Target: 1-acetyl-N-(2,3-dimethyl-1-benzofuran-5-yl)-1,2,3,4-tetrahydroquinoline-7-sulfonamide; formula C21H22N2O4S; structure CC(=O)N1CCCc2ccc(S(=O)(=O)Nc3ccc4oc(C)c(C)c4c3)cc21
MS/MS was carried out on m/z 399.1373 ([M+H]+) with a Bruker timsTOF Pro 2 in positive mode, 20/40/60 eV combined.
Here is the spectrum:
| m/z | rel. int. | ion |
|---|---|---|
| 115.0547 | 2 | C9H7+ |
| 132.0813 | 4 | C9H10N+ |
| 146.0605 | 17 | C9H8NO+ |
| 160.0763 | 16 | C10H10NO+ |
| 161.0843 | 100 | C10H11NO+ |
| 176.0713 | 3 |  |
| 335.1760 | 3 |  |
CCS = 194.7
